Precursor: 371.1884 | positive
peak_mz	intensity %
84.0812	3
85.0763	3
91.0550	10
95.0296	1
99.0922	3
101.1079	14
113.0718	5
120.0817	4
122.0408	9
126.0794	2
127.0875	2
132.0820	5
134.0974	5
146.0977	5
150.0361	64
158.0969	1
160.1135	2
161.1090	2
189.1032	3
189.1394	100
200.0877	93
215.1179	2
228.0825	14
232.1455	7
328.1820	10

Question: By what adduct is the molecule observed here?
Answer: [M+H]+
Question: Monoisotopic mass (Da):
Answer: 370.1805
Question: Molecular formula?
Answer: C20H23FN4O2
Question: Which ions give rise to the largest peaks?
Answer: 328.1820 C19H23FN3O+, 228.0825 C14H11FNO+, 200.0877 C13H11FN+, 150.0361 C8H5FNO+, 101.1079 C5H13N2+
Question: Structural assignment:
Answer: Fc1ccc(NC(=O)C(c2ccccc2)N2CCCN(C(N)=O)CC2)cc1
Question: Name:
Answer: 4-{[(4-fluorophenyl)carbamoyl](phenyl)methyl}-1,4-diazepane-1-carboxamide
Question: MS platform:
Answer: Bruker timsTOF Pro 2
Question: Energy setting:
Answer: 40 eV
Question: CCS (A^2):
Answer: 190.4
